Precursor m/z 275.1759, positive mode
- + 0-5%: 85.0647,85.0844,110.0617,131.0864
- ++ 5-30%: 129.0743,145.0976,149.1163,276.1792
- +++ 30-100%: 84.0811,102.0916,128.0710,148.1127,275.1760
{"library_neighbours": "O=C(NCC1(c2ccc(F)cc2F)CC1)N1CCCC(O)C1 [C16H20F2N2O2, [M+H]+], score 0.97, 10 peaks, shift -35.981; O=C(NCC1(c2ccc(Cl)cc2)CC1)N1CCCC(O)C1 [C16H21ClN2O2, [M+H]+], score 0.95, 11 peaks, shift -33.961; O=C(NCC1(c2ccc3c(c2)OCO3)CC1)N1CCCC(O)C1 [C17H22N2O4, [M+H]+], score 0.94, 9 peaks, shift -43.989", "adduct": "[M+H]+", "formula": "C16H22N2O2", "smiles": "O=C(NCC1(c2ccccc2)CC1)N1CCCC(O)C1", "name": "3-hydroxy-N-[(1-phenylcyclopropyl)methyl]piperidine-1-carboxamide", "instrument": "Bruker timsTOF Pro 2", "collision_energy": "20 eV", "ccs": "162.1"}
